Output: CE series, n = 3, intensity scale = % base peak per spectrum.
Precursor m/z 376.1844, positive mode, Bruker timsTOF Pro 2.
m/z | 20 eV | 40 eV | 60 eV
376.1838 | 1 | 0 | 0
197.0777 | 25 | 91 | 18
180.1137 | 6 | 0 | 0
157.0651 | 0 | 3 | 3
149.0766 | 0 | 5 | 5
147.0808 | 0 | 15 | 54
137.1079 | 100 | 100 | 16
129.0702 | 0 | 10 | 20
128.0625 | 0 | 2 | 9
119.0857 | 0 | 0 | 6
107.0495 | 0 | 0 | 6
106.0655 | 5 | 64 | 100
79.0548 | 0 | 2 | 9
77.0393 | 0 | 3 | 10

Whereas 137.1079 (C8H13N2+) is the most intense fragment under gentle conditions, 106.0655 (C7H8N+) prevails under harsh ones.
Which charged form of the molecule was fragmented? [M+H]+
Which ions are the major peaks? 197.0777 C11H11F2O+, 147.0808 C10H11O+, 137.1079 C8H13N2+, 129.0702 C10H9+, 106.0655 C7H8N+
Deduce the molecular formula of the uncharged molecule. C20H23F2N3O2
2D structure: Cc1ccc(CN(C)C(=O)NC2CCCc3cc(OC(F)F)ccc32)nc1
